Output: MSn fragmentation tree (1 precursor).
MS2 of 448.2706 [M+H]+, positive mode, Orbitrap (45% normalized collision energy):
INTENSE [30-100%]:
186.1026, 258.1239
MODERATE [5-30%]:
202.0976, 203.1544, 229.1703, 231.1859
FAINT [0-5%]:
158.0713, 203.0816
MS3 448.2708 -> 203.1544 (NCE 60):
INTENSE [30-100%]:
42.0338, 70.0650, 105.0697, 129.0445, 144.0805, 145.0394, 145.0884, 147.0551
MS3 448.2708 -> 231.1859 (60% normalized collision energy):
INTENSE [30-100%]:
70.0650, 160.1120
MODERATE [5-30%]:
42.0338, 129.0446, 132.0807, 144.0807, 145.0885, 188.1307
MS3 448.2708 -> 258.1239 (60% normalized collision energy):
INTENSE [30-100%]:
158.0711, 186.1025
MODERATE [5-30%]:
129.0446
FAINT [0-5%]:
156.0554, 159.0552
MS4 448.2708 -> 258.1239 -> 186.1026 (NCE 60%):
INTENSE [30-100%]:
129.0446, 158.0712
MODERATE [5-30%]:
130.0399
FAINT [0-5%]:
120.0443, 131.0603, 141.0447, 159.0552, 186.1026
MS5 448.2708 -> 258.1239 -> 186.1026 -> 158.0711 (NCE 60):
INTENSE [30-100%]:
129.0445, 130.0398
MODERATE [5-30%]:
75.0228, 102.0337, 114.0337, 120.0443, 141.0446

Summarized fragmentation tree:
C26H34N5O2+ -(C13H15N3O2)-> C13H19N2+
C26H34N5O2+ -(C11H11N3O2)-> C15H23N2+
C26H34N5O2+ -(C12H18N2)-> C14H16N3O2+ -(C3H4O2)-> C11H12N3+ -(C2H4)-> C9H8N3+
FORMULA	C26H33N5O2
SMILES	CCOC(=O)c1nc(NCCCN2CCN(c3cc(C)ccc3C)CC2)c2ccccc2n1
